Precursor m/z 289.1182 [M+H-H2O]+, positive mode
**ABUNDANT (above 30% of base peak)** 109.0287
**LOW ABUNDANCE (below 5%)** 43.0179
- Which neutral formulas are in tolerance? C15H18N2O5 (-0.3 ppm), C13H20F2N2O2S (+0.4 ppm), C10H19ClN6O3 (+2.5 ppm), C16H19FN2OS (+4.2 ppm); 20 CHNOPSFCl formulas within 5 ppm
- Determine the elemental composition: C15H18N2O5
- Single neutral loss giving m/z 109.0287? C9H12N2O2
- Compound: 3-{[2-(2-methyl-3-furoyl)hydrazino]carbonyl}bicyclo[2.2.1]heptane-2-carboxylic acid
- Structure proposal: Cc1occc1C(=O)NNC(=O)C1C2CCC(C2)C1C(=O)O
- Instrument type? Orbitrap ID-X
- Which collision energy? NCE 60
